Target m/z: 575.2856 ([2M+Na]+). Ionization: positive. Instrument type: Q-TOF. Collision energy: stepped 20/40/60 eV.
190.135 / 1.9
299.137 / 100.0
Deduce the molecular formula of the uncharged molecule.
C15H20N2O3
